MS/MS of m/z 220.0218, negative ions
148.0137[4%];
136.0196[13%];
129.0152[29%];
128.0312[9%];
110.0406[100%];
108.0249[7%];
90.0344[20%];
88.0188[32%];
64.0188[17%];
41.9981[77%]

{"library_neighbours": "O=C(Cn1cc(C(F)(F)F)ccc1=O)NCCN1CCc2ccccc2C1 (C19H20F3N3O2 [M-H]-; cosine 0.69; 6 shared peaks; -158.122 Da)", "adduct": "[M-H]-", "formula": "C8H6F3NO3", "fragments": "129.0152 C6H3F2O-; 88.0188 C6H2N-; 41.9981 CNO-", "smiles": "O=C(O)Cn1cc(C(F)(F)F)ccc1=O", "instrument": "Orbitrap ID-X", "collision_energy": "NCE 60"}
